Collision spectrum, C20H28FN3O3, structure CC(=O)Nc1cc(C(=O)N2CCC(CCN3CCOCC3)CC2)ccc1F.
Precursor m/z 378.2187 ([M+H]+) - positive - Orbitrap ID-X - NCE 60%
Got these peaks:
  180.046|100
  138.035|27
  128.051|24
  170.061|7
  160.039|4
  139.019|3
  152.051|3
  110.040|3
